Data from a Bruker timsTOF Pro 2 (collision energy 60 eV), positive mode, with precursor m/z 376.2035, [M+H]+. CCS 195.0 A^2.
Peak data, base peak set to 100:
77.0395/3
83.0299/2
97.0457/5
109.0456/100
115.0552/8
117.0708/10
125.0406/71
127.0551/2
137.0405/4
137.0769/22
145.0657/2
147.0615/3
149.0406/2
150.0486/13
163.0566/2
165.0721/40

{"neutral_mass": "375.1958", "candidate_formulas": "C20H26FN3O3 (+1.1 ppm), C10H30ClN9O2S (+8.1 ppm), C15H24F3N7O (-8.6 ppm), C11H30ClN7O5 (-9.3 ppm); 61 CHNOPSFCl formulas within 10 ppm", "formula": "C20H26FN3O3", "fragments": "165.0721 C10H10FO+; 137.0769 C9H10F+; 125.0406 C7H6FO+; 109.0456 C7H6F+; 97.0457 C6H6F+", "diagnostic_ions": "109.0456 = fluorobenzyl", "smiles": "CC(C)(C)c1noc(CCCC(=O)NC2CCCOc3cc(F)ccc32)n1"}
